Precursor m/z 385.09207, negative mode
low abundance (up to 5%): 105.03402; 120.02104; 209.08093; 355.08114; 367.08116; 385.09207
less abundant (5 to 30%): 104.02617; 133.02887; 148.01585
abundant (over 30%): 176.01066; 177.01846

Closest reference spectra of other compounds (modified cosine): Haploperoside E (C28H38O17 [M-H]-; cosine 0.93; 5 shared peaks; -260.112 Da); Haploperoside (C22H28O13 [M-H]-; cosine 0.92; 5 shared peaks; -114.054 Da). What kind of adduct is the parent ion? [M-H]-. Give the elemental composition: C20H18O8. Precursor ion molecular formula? C20H17O8-. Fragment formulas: 177.01846 C9H5O4-, 176.01066 C9H4O4-, 148.01585 C8H4O3-. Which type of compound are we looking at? Coumarinolignans. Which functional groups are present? phenol, alcohol, methoxy, benzene ring. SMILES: COc1cc(C2Oc3cc4oc(=O)ccc4cc3OC2CO)cc(OC)c1O. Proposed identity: Moluccanin. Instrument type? Orbitrap ID-X. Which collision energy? merged NCE 20/30/60.
